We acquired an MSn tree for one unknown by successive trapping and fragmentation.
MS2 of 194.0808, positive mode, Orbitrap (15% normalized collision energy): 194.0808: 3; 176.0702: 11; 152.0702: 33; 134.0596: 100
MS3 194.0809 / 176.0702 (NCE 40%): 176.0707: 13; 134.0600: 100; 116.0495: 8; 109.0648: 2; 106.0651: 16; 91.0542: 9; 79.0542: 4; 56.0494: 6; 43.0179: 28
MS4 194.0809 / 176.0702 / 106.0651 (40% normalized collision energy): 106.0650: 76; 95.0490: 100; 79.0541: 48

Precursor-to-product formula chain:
C10H12NO3+, minus H2O gives C10H10NO2+, minus C3H2O2 gives C7H8N+
Adduct	[M+H]+
Formula	C10H11NO3
Smiles	CC(=O)N(C)c1ccccc1C(=O)O
